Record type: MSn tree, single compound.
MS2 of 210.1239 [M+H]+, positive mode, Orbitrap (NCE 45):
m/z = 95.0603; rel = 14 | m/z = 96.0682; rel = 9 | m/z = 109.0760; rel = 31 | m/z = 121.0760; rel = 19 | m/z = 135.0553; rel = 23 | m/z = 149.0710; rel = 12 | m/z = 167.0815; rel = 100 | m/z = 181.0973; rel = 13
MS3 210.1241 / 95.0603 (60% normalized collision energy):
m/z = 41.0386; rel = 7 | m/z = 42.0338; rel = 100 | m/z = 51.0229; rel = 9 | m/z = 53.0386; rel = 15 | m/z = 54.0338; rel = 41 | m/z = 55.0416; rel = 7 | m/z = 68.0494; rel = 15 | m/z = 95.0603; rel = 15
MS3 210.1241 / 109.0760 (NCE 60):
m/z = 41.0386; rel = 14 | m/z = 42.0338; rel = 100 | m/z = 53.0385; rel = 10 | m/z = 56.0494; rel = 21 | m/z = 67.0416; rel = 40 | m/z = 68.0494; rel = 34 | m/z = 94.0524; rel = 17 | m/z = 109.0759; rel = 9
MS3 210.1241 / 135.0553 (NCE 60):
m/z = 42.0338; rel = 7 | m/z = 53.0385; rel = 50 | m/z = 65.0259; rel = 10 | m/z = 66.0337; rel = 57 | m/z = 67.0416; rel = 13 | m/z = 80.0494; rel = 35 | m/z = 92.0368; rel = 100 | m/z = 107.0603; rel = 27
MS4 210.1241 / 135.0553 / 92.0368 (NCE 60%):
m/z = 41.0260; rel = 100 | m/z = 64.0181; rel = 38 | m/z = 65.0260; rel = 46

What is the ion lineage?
C10H16N3O2+, minus C5H9NO2 gives C5H7N2+
C10H16N3O2+, minus C4H7NO2 gives C6H9N2+
C10H16N3O2+, minus C3H9NO gives C7H7N2O+, minus C2H3O gives C5H4N2+
Formula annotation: C10H15N3O2
Write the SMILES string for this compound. c1ncc(C2CNCC2C(=O)OC)n1C
